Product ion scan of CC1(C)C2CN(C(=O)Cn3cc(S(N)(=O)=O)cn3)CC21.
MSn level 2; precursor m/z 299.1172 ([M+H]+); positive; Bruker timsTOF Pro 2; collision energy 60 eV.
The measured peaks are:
HIGH, > 30 %: 160.0179
MID, 5–30 %: 79.9805 [H2NO2S+] 80.0372 [C4H4N2+] 142.9917 [C4H3N2O2S+]
LOW, ≤ 5 %: 79.0296 [C4H3N2+] 79.0537 [C6H7+] 80.0496 [C5H6N+] 81.0453 [C4H5N2+] 91.0546 [C7H7+] 108.0819 [C7H10N+]
